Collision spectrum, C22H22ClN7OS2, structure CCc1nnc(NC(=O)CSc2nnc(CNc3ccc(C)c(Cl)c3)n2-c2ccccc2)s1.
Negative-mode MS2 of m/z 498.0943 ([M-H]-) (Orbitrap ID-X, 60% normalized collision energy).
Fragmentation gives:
high (above 30% of base peak) at m/z 57.9751.
mid (5-30%) at m/z 117.0452 176.0278 153.0232 128.0281 189.0358 140.0264 66.0091 72.9859.
low (below 5%) at m/z 297.0899 184.0617 329.0633 112.9809.
